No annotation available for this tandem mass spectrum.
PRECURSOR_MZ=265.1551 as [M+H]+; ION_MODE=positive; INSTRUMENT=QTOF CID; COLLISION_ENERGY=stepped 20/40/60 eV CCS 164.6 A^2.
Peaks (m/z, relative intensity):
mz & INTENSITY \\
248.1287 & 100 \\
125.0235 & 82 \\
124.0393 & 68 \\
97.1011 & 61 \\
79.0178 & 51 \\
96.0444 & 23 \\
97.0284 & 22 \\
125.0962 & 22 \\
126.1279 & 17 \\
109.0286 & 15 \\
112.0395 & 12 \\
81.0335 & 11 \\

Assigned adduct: [M+H]+. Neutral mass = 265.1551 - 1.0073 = 264.1478 Da.
Entry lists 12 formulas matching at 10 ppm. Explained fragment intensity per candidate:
C7H20N8OS -1.0 ppm, 40%
C14H20N2O3 +1.6 ppm, 100%
C12H22F2N2S +2.5 ppm, 54%
C11H21FN2O4 -2.7 ppm, 41%
C8H21N6O2P +5.5 ppm, 35%
Peak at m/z 124.0393: consistent with C6H6NO2+ from C14H20N2O3, impossible for C12H22F2N2S.
Highest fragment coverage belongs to C14H20N2O3, which deviates by +1.6 ppm and has RDBE 6.
Consistent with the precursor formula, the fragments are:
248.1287 C14H18NO3+, loss of ammonia (H3N)
125.0962 C8H13O+, loss of C6H8N2O2
124.0393 C6H6NO2+, loss of C8H15NO
97.1011 C7H13+, loss of C7H8N2O3
97.0284 C5H5O2+, loss of C9H16N2O
96.0444 C5H6NO+, loss of C9H15NO2
79.0178 C5H3O+, loss of C9H18N2O2
Hit: 5-[(cycloheptylformamido)methyl]furan-2-carboxamide, C14H20N2O3, NC(=O)c1ccc(CNC(=O)C2CCCCCC2)o1
